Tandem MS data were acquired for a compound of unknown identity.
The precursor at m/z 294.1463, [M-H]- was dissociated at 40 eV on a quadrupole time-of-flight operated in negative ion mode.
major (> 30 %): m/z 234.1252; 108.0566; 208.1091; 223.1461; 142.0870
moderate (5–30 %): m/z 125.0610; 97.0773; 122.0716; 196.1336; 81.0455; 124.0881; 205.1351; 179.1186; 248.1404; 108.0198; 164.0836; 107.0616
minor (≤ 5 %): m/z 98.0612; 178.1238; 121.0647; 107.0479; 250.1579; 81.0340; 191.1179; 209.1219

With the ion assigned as [M-H]-, the free molecule has mass 294.1463 + 1.0073 = 295.1536.
With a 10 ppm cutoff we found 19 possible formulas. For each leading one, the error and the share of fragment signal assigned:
C14H21N3O4 +1.3 ppm, 100%
C8H22N7O3P +4.8 ppm, 98%
C12H18FN7O -7.1 ppm, 100%
Tie-break: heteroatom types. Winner C14H21N3O4 (+1.3 ppm, RDBE 6); runner-up C12H18FN7O needs more element kinds.
What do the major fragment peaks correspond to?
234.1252 C12H16N3O2-, loss of C2H4O2
208.1091 C10H14N3O2-, loss of C4H6O2
205.1351 C12H17N2O-, loss of C2H3NO3
142.0870 C7H12NO2-, loss of C7H8N2O2
125.0610 C7H9O2-, loss of C7H11N3O2
124.0881 C6H10N3-, loss of C8H10O4
122.0716 C6H8N3-, loss of C8H12O4
108.0566 C5H6N3-, loss of C9H14O4
97.0773 C5H9N2-, loss of C9H11NO4
Fragments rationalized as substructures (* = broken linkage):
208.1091 *n1cc(NC(=O)C2CCOC(C)C2)cn1
142.0870 *NC(=O)C1CCOC(C)C1
125.0610 *C(=O)C1CCOC(C)C1
124.0881 *Nc1cnn(C(*)(C)C)c1
All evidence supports C14H21N3O4 with the connectivity CC1CC(C(=O)Nc2cnn(C(C)(C)C(=O)O)c2)CCO1.
